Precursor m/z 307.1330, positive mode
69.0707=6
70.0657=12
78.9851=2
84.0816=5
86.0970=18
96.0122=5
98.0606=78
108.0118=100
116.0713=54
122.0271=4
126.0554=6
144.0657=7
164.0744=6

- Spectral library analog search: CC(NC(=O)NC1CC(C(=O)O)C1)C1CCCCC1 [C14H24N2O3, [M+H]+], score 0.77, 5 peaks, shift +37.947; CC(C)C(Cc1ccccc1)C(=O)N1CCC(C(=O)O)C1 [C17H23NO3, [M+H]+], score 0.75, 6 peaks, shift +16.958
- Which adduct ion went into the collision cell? [M+H]+
- Exact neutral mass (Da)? 306.1249
- Chemical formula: C12H22N2O5S
- Which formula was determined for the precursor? C12H23N2O5S+
- Hydrogen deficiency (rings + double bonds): 3
- Identify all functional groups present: carboxylic acid, amide, sulfonamide, pyrrolidine
- Identify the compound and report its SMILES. CCC(C)C(NS(C)(=O)=O)C(=O)N1CCC(C(=O)O)C1
- Instrument: Bruker timsTOF Pro 2
- Energy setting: 40 eV
- Collision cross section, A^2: 166.8
